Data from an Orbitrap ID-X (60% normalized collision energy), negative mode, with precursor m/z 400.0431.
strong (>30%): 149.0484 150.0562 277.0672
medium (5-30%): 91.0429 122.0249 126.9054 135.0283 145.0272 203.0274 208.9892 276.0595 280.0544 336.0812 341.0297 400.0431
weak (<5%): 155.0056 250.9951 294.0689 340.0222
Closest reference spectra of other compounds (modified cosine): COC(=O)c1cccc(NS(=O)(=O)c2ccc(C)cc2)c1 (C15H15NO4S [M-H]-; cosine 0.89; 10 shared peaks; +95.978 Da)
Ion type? [M-H]-
Suggest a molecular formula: C20H16ClNO4S
Main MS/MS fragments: 341.0297 C18H12ClNO2S-; 340.0222 C18H11ClNO2S-; 150.0562 C8H8NO2-; 149.0484 C8H7NO2-; 91.0429 C6H5N-
Elucidated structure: COC(=O)c1ccc(NS(=O)(=O)c2ccc(-c3ccc(Cl)cc3)cc2)cc1
